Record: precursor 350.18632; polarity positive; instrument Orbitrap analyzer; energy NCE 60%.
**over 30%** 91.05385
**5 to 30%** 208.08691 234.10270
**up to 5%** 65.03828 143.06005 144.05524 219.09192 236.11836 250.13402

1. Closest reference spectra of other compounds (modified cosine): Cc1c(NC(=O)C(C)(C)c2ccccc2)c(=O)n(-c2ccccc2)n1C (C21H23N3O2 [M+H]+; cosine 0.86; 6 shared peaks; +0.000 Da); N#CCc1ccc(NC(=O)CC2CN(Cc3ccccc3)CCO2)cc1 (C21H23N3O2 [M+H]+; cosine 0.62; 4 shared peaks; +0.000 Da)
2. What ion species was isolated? [M+H]+
3. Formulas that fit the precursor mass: C21H23N3O2 (0.0 ppm), C12H25FN7O2P (-0.3 ppm), C13H25ClFN7O (-0.8 ppm), C18H27ClF3N (+1.8 ppm); 19 CHNOPSFCl formulas within 5 ppm
4. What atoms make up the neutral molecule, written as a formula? C21H23N3O2
5. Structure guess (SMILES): CCOC(=O)c1nc(N(Cc2ccccc2)C(C)C)c2ccccc2n1
